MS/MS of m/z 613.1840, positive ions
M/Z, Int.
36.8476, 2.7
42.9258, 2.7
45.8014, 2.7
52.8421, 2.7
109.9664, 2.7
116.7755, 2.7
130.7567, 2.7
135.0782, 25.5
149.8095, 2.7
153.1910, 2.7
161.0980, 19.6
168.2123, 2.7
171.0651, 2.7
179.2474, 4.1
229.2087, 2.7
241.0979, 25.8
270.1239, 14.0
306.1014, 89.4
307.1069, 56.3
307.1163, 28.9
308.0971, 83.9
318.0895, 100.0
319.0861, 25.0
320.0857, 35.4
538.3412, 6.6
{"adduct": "[2M+Na]+", "formula": "C15H18ClNO3", "fragments": "135.0782 C7H12NaO+", "rdbe": "7", "smiles": "O=C(O)CCCC(=O)N1CCCC1c1cccc(Cl)c1", "instrument": "Bruker timsTOF Pro 2", "collision_energy": "20/40/60 eV combined", "ccs": "257.8"}
